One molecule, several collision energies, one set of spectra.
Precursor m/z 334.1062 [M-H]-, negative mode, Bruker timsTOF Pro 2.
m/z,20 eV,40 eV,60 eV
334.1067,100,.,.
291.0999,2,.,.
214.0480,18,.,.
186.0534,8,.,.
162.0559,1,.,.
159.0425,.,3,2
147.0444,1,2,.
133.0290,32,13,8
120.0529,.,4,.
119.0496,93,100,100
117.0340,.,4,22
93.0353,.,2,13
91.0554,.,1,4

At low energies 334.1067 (C18H15F3NO2-) dominates the spectrum; 119.0496 (C8H7O-) does so at high energies.
Q: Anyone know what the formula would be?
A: C18H16F3NO2
Q: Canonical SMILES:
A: Cc1cc(C(F)(F)F)ccc1CNC(=O)C1COc2ccccc21
